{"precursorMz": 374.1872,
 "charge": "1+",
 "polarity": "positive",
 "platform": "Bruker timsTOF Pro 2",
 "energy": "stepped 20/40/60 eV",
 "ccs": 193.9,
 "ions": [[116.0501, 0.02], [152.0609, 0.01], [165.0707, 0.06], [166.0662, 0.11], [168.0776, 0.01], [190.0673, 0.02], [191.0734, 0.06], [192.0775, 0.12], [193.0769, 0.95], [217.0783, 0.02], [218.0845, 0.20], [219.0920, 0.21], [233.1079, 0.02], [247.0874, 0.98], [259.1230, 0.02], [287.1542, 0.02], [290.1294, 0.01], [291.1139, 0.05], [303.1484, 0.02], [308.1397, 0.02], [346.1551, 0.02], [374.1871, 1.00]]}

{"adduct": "[M+H]+", "neutral_mass": "373.1790", "fragments": "291.1139 C18H15N2O2+; 247.0874 C16H11N2O+; 219.0920 C15H11N2+; 218.0845 C15H10N2+; 166.0662 C12H8N+", "formula": "C23H23N3O2", "smiles": "O=C(c1cccc(-n2nccc2-c2ccccc2)c1)N1CCOC2(CCC2)C1"}
